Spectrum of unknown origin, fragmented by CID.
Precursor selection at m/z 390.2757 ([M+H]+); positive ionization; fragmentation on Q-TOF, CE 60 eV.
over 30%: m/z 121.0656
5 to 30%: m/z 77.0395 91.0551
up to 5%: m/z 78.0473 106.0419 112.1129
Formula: C22H35N3O3
Smiles: c1cc(OC)ccc1CN1CCC(CNC(=O)N2CCCC2C(C)(C)O)CC1
